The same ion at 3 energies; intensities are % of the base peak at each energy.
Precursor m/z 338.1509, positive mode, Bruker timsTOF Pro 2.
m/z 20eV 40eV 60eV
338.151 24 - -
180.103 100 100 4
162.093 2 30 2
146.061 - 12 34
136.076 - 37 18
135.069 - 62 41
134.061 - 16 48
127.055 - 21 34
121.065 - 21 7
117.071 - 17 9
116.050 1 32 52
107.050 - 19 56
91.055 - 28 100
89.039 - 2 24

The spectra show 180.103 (C10H14NO2+) as the strongest signal at low energy, with 91.055 (C7H7+) taking its place at high energy.
1. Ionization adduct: [M+H]+
2. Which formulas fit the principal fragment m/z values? 180.103 C10H14NO2+; 162.093 C10H12NO+; 146.061 C9H8NO+; 136.076 C8H10NO+; 135.069 C8H9NO+; 134.061 C8H8NO+; 127.055 C10H7+; 121.065 C8H9O+
3. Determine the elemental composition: C19H19N3O3
4. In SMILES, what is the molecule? N#Cc1cccc(CNC(=O)N2CCOC(c3cccc(O)c3)C2)c1
